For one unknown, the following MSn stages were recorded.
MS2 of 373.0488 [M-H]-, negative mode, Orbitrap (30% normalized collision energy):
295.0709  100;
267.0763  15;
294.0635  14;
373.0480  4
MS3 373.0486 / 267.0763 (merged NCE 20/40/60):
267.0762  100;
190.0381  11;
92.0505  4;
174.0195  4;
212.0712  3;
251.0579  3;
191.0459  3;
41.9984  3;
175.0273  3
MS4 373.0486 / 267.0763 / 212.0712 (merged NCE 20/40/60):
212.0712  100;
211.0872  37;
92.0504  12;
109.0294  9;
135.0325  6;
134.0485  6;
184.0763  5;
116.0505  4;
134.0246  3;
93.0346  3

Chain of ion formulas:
C17H13N2O6S-, minus C2H2O3S gives C15H11N2O3-, minus C2HNO gives C13H10NO2-
{"formula": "C17H14N2O6S", "class": "Organoheterocyclic compounds > Benzopyrans > 1-benzopyrans", "name": "Iguratimod", "smiles": "CS(=O)(=O)Nc1cc2occ(NC=O)c(=O)c2cc1Oc1ccccc1"}
